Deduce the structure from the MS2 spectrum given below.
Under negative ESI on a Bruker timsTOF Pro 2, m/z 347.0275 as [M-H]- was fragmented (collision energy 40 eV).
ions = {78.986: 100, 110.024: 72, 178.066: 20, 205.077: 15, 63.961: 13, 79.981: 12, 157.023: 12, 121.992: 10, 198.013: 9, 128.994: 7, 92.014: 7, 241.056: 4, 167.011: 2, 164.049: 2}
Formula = C13H14ClFN2O4S
Smiles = CN(Cc1ccc(F)cc1Cl)C(=O)C1CS(=O)(=O)CC(=O)N1
